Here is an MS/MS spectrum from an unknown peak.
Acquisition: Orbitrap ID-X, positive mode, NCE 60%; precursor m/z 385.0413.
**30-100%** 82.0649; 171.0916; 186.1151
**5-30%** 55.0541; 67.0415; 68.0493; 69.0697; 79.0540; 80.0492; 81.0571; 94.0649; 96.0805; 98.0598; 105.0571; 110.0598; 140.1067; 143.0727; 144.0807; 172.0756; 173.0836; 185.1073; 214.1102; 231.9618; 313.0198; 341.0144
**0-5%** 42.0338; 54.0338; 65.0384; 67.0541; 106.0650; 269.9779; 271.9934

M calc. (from [M+H]+): 385.0413 - 1.0073 = 384.0340 Da
Allowing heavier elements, C15H17IN2O2 fits at +1.4 ppm (RDBE 8).
Taking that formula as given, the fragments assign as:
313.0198 C12H14IN2+, loss of C3H4O2
231.9618 C7H7IN+, loss of C8H11NO2
186.1151 C12H14N2+, loss of C3H4IO2
171.0916 C11H11N2+, loss of C4H7IO2
110.0598 C6H8NO+, loss of C9H10INO
105.0571 C7H7N+, loss of C8H11INO2
96.0805 C6H10N+, loss of C9H8INO2
94.0649 C6H8N+, loss of C9H10INO2
82.0649 C5H8N+, loss of C10H10INO2
Interpreted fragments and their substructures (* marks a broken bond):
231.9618 *CN(*)c1ccc(I)cc1
110.0598 *C=C(*)N1CCOCC1
Matched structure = 1-(4-Iodophenyl)-3-morpholino-5,6-dihydropyridin-2(1H)-one, C15H17IN2O2, O=C1C(N2CCOCC2)=CCCN1c1ccc(I)cc1
